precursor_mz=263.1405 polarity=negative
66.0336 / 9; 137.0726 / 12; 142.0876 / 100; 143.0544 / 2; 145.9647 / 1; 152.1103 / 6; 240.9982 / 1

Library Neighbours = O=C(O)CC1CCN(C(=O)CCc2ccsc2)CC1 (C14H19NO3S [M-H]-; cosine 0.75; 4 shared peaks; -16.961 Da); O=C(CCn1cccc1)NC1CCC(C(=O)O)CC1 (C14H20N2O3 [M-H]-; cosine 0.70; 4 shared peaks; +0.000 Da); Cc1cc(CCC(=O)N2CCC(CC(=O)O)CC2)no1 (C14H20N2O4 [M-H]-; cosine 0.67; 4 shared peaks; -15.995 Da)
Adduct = [M-H]-
Formula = C14H20N2O3
Precursor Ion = C14H19N2O3-
Fragments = 142.0876 C7H12NO2-, 137.0726 C7H9N2O-, 66.0336 C4H4N-
Smiles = O=C(O)CC1CCCCN1C(=O)CCn1cccc1
Instrument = Bruker timsTOF Pro 2
Collision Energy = 40 eV
Ccs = 183.7
